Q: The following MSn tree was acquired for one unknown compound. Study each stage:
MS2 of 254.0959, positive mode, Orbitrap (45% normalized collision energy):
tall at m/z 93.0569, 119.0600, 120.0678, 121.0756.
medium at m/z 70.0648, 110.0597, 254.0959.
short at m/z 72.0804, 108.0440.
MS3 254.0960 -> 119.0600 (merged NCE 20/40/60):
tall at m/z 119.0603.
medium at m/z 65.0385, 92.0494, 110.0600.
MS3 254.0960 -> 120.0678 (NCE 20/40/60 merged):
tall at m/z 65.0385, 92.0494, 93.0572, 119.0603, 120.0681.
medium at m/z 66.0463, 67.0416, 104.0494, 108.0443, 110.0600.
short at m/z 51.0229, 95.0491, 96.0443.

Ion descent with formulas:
C11H16N3O2S+ -(C4H9NO2S)-> C7H7N2+
C11H16N3O2S+ -(C4H8NO2S)-> C7H8N2+
Q: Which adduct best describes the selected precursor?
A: [M+H]+
Q: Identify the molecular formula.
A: C11H15N3O2S
Q: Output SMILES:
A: O=S(=O)(N1CCCC1)N1CCc2cccnc21
